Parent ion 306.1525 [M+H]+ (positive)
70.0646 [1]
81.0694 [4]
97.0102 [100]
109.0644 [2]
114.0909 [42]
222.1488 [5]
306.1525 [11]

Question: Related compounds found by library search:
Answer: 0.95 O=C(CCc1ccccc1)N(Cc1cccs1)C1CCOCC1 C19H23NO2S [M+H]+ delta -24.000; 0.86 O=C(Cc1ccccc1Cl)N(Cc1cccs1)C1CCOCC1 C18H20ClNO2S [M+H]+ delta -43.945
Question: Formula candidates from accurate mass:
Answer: C15H17F2N5 (+0.1 ppm), C17H23NO2S (+0.9 ppm), C12H24ClN5S (+3.7 ppm), C14H21F2NO4 (+4.5 ppm); 10 CHNOPSFCl formulas within 5 ppm
Question: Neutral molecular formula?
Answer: C17H23NO2S
Question: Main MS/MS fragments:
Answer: 222.1488 C13H20NO2+, 114.0909 C6H12NO+, 97.0102 C5H5S+, 81.0694 C6H9+
Question: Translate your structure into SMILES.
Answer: C1(N(Cc2cccs2)C(=O)C2CC=CCC2)CCOCC1
Question: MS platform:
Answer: Orbitrap ID-X
Question: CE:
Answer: NCE 20%
